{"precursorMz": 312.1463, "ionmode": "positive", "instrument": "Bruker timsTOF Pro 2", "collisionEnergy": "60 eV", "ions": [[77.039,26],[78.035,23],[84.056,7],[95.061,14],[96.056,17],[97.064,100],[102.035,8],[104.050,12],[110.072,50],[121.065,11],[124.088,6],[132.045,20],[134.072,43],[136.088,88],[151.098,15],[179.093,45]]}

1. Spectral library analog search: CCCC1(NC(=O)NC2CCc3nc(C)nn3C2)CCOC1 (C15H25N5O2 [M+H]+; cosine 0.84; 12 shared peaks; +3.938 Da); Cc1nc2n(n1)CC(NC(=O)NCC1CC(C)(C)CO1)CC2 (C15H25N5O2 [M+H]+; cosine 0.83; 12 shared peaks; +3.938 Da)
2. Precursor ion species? [M+H]+
3. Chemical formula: C16H17N5O2
4. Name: 2-(1,2-benzoxazol-3-yl)-N-{3-methyl-5H,6H,7H,8H-[1,2,4]triazolo[4,3-a]pyridin-6-yl}acetamide
5. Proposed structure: Cc1nnc2n1CC(NC(=O)Cc1noc3ccccc13)CC2
